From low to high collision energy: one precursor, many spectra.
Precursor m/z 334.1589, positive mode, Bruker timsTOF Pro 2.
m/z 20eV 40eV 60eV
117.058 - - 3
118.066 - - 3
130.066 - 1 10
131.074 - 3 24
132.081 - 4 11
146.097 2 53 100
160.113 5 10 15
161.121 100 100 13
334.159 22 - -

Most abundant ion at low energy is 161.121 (C11H15N+); at high energy it is 146.097 (C10H12N+).
What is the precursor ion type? [M+H]+
Chemical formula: C17H23N3O2S
What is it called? 8-ethyl-1-{[1-(propan-2-yl)-1H-imidazol-4-yl]sulfonyl}-1,2,3,4-tetrahydroquinoline
Structure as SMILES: CCc1cccc2c1N(S(=O)(=O)c1cn(C(C)C)cn1)CCC2
